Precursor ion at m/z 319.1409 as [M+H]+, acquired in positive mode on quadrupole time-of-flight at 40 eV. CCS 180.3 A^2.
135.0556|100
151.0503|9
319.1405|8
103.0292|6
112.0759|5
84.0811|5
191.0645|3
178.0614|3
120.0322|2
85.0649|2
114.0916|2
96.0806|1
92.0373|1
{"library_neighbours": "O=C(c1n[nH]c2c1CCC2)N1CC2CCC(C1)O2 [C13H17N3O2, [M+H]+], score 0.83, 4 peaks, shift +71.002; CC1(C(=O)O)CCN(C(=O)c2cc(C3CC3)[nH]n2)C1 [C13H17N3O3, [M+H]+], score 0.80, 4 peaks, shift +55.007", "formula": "C15H18N4O4", "fragments": "151.0503 C7H7N2O2+; 135.0556 C7H7N2O+; 112.0759 C6H10NO+", "smiles": "COc1cc(-c2noc(CN3CCCCC(O)C3=O)n2)ccn1"}
